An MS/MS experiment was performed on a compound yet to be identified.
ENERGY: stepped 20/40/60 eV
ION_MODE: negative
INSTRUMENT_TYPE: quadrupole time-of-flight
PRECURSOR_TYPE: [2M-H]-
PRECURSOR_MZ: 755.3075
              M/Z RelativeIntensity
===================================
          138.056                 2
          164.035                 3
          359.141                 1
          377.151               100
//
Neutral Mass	378.1580
Precursor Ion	C44H43N4O8-
Fragments	377.151 C22H21N2O4-
Formula	C22H22N2O4
Rdbe	13
Smiles	COc1ccc(-c2ccc(CNC(=O)Cn3c(C)cc(O)cc3=O)cc2)cc1
